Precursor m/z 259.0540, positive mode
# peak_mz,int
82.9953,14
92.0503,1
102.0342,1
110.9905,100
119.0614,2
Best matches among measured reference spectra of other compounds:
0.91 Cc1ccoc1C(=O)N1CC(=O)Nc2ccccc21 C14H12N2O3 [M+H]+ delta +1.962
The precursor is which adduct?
[M+H]+
Candidate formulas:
C8H13F2O5P (-0.6 ppm), C13H10N2O2S (+1.6 ppm), C10H14ClF3S (+4.0 ppm), C5H6F4N6O2 (-8.2 ppm); 34 CHNOPSFCl formulas within 10 ppm
What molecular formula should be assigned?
C13H10N2O2S
Which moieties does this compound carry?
amide; lactam; benzene ring; thiophene
Structural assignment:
O=C1CN(C(=O)c2cccs2)c2ccccc2N1
Known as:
4-(thiophene-2-carbonyl)-1,2,3,4-tetrahydroquinoxalin-2-one
MS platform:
Bruker timsTOF Pro 2
CE:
60 eV
Collision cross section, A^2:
153.5
